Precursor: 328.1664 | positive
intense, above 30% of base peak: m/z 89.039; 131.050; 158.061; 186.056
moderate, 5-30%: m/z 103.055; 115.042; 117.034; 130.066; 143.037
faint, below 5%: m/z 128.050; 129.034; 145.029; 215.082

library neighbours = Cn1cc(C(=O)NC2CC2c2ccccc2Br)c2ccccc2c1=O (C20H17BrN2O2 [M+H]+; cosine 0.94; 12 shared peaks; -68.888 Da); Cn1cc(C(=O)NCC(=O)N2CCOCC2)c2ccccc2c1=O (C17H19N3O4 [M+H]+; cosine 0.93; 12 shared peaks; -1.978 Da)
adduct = [M+H]+
formula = C18H21N3O3
precursor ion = C18H22N3O3+
smiles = n1(C)cc(C(=O)NCC(=O)NC2CCCC2)c2ccccc2c1=O
instrument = Bruker timsTOF Pro 2
collision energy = 60 eV
ccs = 252.8
